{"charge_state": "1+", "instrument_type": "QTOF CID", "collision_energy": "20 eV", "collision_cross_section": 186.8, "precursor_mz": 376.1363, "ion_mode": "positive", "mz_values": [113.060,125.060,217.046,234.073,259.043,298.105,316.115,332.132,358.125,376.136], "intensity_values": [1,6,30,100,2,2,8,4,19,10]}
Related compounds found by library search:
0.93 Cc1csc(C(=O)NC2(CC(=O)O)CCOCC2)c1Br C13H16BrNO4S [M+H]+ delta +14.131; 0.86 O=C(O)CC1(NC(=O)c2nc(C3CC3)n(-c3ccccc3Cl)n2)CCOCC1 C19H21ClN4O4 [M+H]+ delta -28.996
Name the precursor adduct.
[M+H]+
Formulas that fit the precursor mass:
C14H27ClFNO5S (+2.1 ppm), C20H19F2NO4 (+2.2 ppm), C17H26ClNO4S (+5.1 ppm), C15H22FN3O5S (+6.9 ppm), C12H21N7O5S (-9.2 ppm); 99 CHNOPSFCl formulas within 10 ppm
What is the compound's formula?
C20H19F2NO4
Q: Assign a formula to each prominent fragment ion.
358.125 C20H18F2NO3+, 316.115 C18H16F2NO2+, 234.073 C13H10F2NO+, 217.046 C13H7F2O+, 125.060 C7H9O2+
Q: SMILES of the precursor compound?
O=C(O)CC1(NC(=O)c2ccc(-c3ccc(F)cc3)cc2F)CCOCC1
